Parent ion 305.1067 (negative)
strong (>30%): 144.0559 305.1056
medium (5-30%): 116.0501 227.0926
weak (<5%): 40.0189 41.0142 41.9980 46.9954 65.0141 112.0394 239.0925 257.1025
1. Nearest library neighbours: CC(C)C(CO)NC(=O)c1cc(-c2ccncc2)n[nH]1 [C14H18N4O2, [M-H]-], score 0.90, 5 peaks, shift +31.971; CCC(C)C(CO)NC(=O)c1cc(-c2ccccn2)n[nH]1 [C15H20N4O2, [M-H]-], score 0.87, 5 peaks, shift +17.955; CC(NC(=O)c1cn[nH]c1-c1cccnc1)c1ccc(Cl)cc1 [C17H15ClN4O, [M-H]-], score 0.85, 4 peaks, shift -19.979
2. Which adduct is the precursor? [M-H]-
3. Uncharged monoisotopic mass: 306.1150
4. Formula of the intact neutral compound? C14H18N4O2S
5. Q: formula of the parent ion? C14H17N4O2S-
6. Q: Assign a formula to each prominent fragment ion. 239.0925 C13H11N4O-, 227.0926 C12H11N4O-, 144.0559 C8H6N3-, 41.9980 CNO-, 40.0189 C2H2N-
7. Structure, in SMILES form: c1ccnc(-c2cc(C(=O)NC(CO)CCSC)[nH]n2)c1
8. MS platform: Orbitrap ID-X, MSn scans merged into one pseudo-MS2
9. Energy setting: merged NCE 20/30/40/60
